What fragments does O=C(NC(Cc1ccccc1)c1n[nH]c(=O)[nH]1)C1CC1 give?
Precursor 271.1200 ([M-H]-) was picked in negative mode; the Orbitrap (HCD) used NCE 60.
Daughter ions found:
41.0140[14.3], 41.9981[100.0], 52.0187[8.3], 84.0198[10.2], 84.0449[48.0],
111.0307[79.8], 115.0548[31.7], 186.0665[10.2]
